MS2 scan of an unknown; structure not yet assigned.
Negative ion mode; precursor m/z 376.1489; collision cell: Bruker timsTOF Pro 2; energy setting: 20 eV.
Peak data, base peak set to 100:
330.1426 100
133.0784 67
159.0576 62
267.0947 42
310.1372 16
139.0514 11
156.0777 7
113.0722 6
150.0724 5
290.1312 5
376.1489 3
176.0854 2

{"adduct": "[M+HCOO]-", "precursor_ion": "C16H21F3N3O4-", "formula": "C15H20F3N3O2", "name": "2-({[2-(2,4-difluorophenyl)propyl]carbamoyl}amino)-N-(2-fluoroethyl)propanamide", "smiles": "CC(NC(=O)NCC(C)c1ccc(F)cc1F)C(=O)NCCF"}
